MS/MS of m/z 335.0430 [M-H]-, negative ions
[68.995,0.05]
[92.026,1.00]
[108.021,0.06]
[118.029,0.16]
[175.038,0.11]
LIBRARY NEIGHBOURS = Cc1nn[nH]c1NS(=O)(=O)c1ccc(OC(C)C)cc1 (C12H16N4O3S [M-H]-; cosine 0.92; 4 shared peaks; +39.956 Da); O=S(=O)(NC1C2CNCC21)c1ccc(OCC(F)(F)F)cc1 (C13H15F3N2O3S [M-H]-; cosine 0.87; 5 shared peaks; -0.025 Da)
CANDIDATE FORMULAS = C11H11F3N4O3S (-0.4 ppm), C14H13FN4OS2 (-3.6 ppm), C14H7F3N4O3 (+9.7 ppm); 110 CHNOPSFCl formulas within 10 ppm
FORMULA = C11H11F3N4O3S
SMILES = Cc1nn[nH]c1NS(=O)(=O)c1ccc(OCC(F)(F)F)cc1
INSTRUMENT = Bruker timsTOF Pro 2
COLLISION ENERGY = 60 eV
CCS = 181.3
